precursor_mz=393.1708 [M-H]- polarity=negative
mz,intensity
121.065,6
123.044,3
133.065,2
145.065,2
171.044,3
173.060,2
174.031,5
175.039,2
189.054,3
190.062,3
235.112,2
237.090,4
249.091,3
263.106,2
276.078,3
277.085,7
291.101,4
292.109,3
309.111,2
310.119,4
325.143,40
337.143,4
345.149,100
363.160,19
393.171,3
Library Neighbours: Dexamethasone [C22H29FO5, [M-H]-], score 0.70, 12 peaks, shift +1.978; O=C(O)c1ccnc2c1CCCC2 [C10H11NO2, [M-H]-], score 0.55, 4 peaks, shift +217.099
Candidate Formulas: C25H30S2 (-2.1 ppm), C21H27FO6 (-2.8 ppm), C25H22N4O (-3.3 ppm), C25H27FOS (+3.6 ppm), C13H28ClN8O2P (+4.9 ppm); 51 CHNOPSFCl formulas within 5 ppm
Formula: C21H27FO6
Fragments: 363.160 C20H24FO5-, 345.149 C20H22FO4-, 337.143 C21H21O4-, 325.143 C20H21O4-, 310.119 C19H18O4-, 123.044 C7H7O2-, 121.065 C8H9O-
Smiles: OC1CC2(C)C(CC(O)C2(O)C(=O)CO)C2CCC3=CC(=O)C=CC3(C)C12F
Name: triamcinolone
Instrument: Orbitrap ID-X
Collision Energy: merged NCE 15/20/60
